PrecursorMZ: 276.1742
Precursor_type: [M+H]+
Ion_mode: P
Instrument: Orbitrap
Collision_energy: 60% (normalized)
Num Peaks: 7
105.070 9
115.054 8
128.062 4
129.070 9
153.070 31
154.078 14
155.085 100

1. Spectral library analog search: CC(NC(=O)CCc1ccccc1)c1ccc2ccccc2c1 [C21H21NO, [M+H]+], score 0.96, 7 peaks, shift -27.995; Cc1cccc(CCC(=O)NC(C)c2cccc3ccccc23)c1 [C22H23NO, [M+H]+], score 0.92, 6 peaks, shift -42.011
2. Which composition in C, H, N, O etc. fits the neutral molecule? C20H21N
3. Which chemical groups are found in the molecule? secondary amine, benzene ring
4. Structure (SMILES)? CC(NC(C)c1cccc2ccccc12)c1ccccc1
